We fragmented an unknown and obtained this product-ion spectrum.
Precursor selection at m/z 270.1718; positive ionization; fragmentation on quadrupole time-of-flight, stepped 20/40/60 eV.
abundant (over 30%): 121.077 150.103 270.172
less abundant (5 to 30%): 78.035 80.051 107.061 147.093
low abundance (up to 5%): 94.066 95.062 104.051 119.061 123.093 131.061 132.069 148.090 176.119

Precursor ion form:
[M+H]+
Identify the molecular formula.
C15H19N5
Compound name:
2,5-dimethyl-3-[4-(pyridin-2-yl)piperazin-1-yl]pyrazine
SMILES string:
Cc1cnc(C)c(N2CCN(c3ccccn3)CC2)n1
